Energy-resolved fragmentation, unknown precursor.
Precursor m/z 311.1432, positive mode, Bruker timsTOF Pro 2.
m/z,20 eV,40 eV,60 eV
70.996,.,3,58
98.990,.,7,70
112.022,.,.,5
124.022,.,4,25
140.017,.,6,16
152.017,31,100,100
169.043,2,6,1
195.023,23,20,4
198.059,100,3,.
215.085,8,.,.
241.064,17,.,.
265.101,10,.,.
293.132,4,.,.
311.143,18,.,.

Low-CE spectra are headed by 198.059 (C9H12NO2S+); high-CE spectra are headed by 152.017 (C7H6NOS+).
adduct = [M+H]+
formula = C15H22N2O3S
name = ethyl 2-[2-(2-cyclopropylpropanamido)ethyl]-5-methyl-1,3-thiazole-4-carboxylate
smiles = CCOC(=O)c1nc(CCNC(=O)C(C)C2CC2)sc1C
